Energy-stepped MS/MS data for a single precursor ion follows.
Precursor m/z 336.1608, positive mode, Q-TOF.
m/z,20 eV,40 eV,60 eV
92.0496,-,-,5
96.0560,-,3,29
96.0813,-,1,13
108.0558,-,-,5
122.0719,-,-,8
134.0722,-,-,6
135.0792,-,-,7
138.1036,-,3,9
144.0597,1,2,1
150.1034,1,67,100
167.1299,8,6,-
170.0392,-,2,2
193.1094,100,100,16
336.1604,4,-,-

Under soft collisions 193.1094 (C9H13N4O+) leads; under hard collisions 150.1034 (C8H12N3+) leads.
Question: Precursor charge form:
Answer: [M+H]+
Question: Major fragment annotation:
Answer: 193.1094 C9H13N4O+; 150.1034 C8H12N3+; 96.0560 C4H6N3+
Question: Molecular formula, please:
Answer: C14H21N7OS
Question: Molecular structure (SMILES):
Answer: CCCc1nnc(NC(=O)NCc2nnc3n2CCCCC3)s1
Question: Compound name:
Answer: 3-(5-propyl-1,3,4-thiadiazol-2-yl)-1-({5H,6H,7H,8H,9H-[1,2,4]triazolo[4,3-a]azepin-3-yl}methyl)urea
